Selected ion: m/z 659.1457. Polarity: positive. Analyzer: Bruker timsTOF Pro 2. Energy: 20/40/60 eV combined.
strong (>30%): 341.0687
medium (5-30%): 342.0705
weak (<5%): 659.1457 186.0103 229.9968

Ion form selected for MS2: [2M+Na]+. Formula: C14H14N4O3S. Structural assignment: O=C(O)C1CCCN(C(=O)c2csc(-c3ncccn3)n2)C1.
